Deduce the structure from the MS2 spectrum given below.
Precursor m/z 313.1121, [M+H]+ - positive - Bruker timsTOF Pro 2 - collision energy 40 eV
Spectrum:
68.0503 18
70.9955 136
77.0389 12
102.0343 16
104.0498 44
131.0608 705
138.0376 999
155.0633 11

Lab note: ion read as [M+H]+, so M = 313.1121 - 1.0073 = 312.1048 Da.
Formula: C16H16N4OS, +1.1 ppm, RDBE 11 (one of 47 candidates at 10 ppm).
Assign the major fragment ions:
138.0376 C7H8NS+, loss of C9H9N3O
131.0608 C8H7N2+, loss of C8H10N2OS
104.0498 C7H6N+, loss of C9H11N3OS
Which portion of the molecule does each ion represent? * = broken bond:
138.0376 *Cc1csc(C2CC2)n1
131.0608 *CNc1ccc(C#N)cc1
104.0498 *c1ccc(C#N)cc1
Everything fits 2-[(4-cyanophenyl)amino]-N-[(2-cyclopropyl-1,3-thiazol-4-yl)methyl]acetamide, C16H16N4OS, SMILES N#Cc1ccc(NCC(=O)NCc2csc(C3CC3)n2)cc1.
